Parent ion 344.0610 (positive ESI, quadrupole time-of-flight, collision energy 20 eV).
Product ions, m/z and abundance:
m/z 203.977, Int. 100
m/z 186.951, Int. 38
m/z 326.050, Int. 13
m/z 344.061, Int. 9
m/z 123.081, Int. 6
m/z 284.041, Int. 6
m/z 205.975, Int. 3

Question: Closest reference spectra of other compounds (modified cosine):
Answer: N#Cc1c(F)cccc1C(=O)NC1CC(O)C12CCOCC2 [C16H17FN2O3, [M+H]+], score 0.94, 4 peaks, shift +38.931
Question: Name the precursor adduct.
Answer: [M+H]+
Question: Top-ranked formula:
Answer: C13H18BrN3O3
Question: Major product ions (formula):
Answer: 326.050 C13H17BrN3O2+; 284.041 C11H15BrN3O+; 203.977 C5H7BrN3O+; 186.951 C5H4BrN2O+; 123.081 C8H11O+
Question: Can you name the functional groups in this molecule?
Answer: carboxylic acid; amide; pyrazole; aryl bromide
Question: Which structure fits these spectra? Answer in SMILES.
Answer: Cn1cc(Br)c(C(=O)NC2(CC(=O)O)CCCCC2)n1
Question: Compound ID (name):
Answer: 2-[1-(4-bromo-1-methyl-1H-pyrazole-3-amido)cyclohexyl]acetic acid
